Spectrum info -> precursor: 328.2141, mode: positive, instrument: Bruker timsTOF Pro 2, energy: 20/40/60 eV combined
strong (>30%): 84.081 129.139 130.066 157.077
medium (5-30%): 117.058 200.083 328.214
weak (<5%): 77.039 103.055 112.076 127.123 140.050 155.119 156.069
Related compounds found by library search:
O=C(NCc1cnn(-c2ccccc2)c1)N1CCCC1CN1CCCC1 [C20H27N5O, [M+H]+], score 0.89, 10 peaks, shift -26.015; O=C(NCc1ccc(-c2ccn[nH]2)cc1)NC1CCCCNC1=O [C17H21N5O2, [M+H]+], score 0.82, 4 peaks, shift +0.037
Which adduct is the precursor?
[M+H]+
Neutral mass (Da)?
327.2059
Formulas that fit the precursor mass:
C18H25N5O (+2.8 ppm), C18H33NS2 (+4.2 ppm), C13H25F4N5 (+6.8 ppm); 16 CHNOPSFCl formulas within 10 ppm
Molecular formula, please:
C18H25N5O
Structure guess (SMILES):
CN(C)C1CCCN(C(=O)NCc2ccccc2-n2cccn2)C1
